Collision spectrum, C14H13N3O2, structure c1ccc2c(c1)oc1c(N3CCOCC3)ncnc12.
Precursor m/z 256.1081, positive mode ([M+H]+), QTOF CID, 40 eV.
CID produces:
256.109 100 C14H14N3O2+
212.083 34 C12H10N3O+
185.072 85
184.065 12
171.056 21 C10H7N2O+
168.045 6
159.057 7
158.061 14
144.046 7
130.066 9
